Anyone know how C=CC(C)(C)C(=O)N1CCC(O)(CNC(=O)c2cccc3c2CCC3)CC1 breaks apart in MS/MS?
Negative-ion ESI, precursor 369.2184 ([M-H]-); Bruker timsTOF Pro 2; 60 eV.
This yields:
strong (>30%): 117.0714 [C9H9-]
medium (5-30%): 91.0553 [C7H7-] 98.0242 [C4H4NO2-] 146.0599 [C9H8NO-] 160.0743 [C10H10NO-] 160.0826 190.1261 216.1025 [C13H14NO2-]
